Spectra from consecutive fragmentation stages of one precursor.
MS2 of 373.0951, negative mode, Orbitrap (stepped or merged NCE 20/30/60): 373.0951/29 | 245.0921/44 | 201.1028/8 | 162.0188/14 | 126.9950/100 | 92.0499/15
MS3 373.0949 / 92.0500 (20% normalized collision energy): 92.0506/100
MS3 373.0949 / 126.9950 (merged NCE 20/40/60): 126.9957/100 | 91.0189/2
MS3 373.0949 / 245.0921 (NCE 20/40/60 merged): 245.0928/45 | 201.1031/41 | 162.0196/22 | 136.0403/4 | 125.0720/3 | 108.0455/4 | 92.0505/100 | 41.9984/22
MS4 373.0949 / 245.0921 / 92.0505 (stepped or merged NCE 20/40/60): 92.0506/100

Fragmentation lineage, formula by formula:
C19H18ClN2O4-, minus C13H12ClNO4 gives C6H6N-
C19H18ClN2O4-, minus C13H14N2O3 gives C6H4ClO-
C19H18ClN2O4-, minus C6H5ClO gives C13H13N2O3-, minus C7H7NO3 gives C6H6N-
adduct	[M-H]-
formula	C19H19ClN2O4
smiles	O=C(O)c1cccc(NC(=O)N2CCC(Oc3ccccc3Cl)CC2)c1
